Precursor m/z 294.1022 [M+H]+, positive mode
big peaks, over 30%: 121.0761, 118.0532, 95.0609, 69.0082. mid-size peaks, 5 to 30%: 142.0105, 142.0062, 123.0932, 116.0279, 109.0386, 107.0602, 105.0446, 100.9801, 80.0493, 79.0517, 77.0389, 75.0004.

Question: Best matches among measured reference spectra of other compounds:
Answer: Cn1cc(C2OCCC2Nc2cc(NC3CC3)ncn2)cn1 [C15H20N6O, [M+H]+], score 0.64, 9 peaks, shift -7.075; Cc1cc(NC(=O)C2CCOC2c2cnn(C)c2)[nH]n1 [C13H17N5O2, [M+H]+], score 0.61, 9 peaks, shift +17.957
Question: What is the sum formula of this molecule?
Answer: C12H15N5O2S
Question: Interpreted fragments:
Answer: 121.0761 C7H9N2+; 118.0532 C7H6N2+; 107.0602 C6H7N2+; 95.0609 C5H7N2+; 80.0493 C5H6N+
Question: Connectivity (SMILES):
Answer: n1cc(C2OCCC2C(=O)Nc2nnc(C)s2)cn1C
Question: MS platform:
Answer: Bruker timsTOF Pro 2
Question: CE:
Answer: 60 eV
Question: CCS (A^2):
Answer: 163.6
